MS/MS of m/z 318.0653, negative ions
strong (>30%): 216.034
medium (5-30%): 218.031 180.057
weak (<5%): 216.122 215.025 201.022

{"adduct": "[M-H]-", "formula": "C15H14ClN3O3", "fragments": "216.034 C11H7ClN3-; 180.057 C11H6N3-", "groups": "carboxylic acid, alcohol, nitrile, benzene ring, pyridine, aryl chloride", "smiles": "Cc1cc(Cl)c2ncc(C#N)c(NCC(C)(O)C(=O)O)c2c1", "instrument": "Bruker timsTOF Pro 2", "collision_energy": "40 eV", "ccs": "172.4"}
